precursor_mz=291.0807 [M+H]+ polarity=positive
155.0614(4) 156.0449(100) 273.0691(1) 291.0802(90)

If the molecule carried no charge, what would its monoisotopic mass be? 290.0725. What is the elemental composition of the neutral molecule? C14H14N2O3S. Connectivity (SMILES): O=C(NC1CCS(=O)(=O)C1)c1cccc2cccnc12. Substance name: N-(1,1-dioxo-1lambda6-thiolan-3-yl)quinoline-8-carboxamide. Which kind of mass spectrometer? Bruker timsTOF Pro 2. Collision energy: 20 eV. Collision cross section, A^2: 164.8.
